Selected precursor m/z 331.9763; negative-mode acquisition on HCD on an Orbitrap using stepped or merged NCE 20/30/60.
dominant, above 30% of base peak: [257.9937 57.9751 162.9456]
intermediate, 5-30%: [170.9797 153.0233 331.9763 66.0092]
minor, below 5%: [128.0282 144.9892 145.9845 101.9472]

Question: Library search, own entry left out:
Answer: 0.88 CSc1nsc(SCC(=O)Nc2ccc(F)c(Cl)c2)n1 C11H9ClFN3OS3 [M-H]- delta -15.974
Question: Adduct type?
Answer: [M-H]-
Question: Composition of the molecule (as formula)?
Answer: C9H11N5OS4
Question: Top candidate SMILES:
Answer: CCc1nnc(NC(=O)CSc2nc(SC)ns2)s1
